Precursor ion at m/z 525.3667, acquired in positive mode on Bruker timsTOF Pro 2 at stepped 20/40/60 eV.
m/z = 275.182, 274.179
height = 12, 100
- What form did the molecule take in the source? [2M+Na]+
- Top-ranked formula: C15H25NO2
